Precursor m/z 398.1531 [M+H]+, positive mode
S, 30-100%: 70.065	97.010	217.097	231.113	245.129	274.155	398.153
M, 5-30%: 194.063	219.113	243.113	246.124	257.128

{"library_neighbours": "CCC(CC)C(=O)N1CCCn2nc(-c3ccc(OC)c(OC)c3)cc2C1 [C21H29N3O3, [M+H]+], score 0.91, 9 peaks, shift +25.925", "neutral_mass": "397.1460", "formula": "C21H23N3O3S", "precursor_ion": "C21H24N3O3S+", "fragments": "245.129 C14H17N2O2+, 231.113 C13H15N2O2+, 217.097 C12H13N2O2+, 97.010 C5H5S+, 70.065 C4H8N+", "smiles": "COc1ccc(-c2cc3n(n2)CCCN(C(=O)Cc2cccs2)C3)cc1OC", "instrument": "Orbitrap ID-X", "collision_energy": "NCE 45"}
